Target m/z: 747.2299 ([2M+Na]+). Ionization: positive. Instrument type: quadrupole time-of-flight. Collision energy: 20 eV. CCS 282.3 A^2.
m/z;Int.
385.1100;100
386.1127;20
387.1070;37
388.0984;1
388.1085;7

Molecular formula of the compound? C19H20ClFN2O2.
